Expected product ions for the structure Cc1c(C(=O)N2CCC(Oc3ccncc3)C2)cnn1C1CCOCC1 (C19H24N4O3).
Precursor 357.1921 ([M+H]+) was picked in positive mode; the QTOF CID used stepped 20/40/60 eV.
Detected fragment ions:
dominant (over 30%): m/z 96.0450 109.0403 193.0980 262.1558
intermediate (5 to 30%): m/z 357.1929
minor (up to 5%): m/z 178.0982
